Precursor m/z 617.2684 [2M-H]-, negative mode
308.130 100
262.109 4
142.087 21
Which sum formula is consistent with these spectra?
C16H20FNO4
Identify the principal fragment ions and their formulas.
308.130 C16H19FNO4-; 262.109 C14H16NO4-; 142.087 C7H12NO2-
What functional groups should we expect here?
carboxylic acid, amide, methoxy, benzene ring, aryl fluoride
SMILES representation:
C(C(=O)NC1CCC(C(=O)O)CC1)c1ccc(OC)c(F)c1
Which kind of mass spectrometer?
Bruker timsTOF Pro 2
Which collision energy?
40 eV
Collision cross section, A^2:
245.6
